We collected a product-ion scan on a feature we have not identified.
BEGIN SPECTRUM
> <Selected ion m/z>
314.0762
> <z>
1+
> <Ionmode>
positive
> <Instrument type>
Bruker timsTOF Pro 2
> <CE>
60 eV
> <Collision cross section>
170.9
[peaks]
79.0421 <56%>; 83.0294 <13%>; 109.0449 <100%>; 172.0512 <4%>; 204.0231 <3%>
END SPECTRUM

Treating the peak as [M+H]+ leaves a neutral of 314.0762 - 1.0073 = 313.0689 Da.
Searched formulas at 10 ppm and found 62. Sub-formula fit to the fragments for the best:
C10H11F4N3O4 +1.1 ppm, 100%
C16H12FN3OS +1.3 ppm, 100%
C11H7F4N7 -3.1 ppm, 100%
C13H10F3N3O3 +4.8 ppm, 100%
Coverage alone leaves C16H12FN3OS and C11H7F4N7 tied. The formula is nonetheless C16H12FN3OS (+1.3 ppm, RDBE 12).
The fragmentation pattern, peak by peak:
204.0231 C9H6N3OS+, loss of C7H7F
109.0449 C7H6F+, loss of C9H7N3OS; fluorobenzyl
79.0421 C5H5N+, loss of C11H8FN2OS
Substructures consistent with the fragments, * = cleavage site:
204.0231 *n1ccsc1=NC(=O)c1cccnc1
109.0449 *Cc1ccccc1F
79.0421 *c1cccnc1
Pretty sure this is O=C(N=c1sccn1Cc1ccccc1F)c1cccnc1 - formula checks out as C16H12FN3OS.
